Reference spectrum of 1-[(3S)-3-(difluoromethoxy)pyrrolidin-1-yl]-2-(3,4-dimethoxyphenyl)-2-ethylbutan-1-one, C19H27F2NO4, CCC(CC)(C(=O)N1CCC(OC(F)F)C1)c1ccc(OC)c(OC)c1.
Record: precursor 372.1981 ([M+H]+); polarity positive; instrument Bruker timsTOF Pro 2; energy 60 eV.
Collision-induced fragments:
W (<5%): [105.071 [C5H10FO+], 88.020 [C3H3FNO+]]
M (5-30%): [150.068, 136.052 [C8H8O2+], 135.045, 134.074, 133.065, 108.058, 107.050, 91.055 [C4H8FO+]]
S (>30%): [165.092, 151.076]
